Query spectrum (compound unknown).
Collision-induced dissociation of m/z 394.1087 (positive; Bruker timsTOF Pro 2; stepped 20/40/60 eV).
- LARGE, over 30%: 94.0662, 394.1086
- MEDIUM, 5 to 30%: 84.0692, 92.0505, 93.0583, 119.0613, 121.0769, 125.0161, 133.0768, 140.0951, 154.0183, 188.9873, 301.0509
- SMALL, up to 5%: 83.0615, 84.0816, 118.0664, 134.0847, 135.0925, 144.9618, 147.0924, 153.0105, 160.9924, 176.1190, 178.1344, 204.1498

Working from [M+H]+: M = 394.1087 - 1.0073 = 393.1014 Da.
Taking C19H21Cl2N3O2 from the 150 candidates at 10 ppm (+0.9 ppm error, RDBE 10).
My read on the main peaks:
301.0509 C13H15Cl2N2O2+, loss of C6H7N
188.9873 C8H7Cl2O+, loss of C11H15N3O
94.0662 C6H8N+, loss of C13H14Cl2N2O2
93.0583 C6H7N+, loss of C13H15Cl2N2O2
92.0505 C6H6N+, loss of C13H16Cl2N2O2
Hit: 2-(2,3-dichlorophenoxy)-1-{4-[(pyridin-3-yl)methyl]piperazin-1-yl}propan-1-one, C19H21Cl2N3O2, CC(Oc1cccc(Cl)c1Cl)C(=O)N1CCN(Cc2cccnc2)CC1
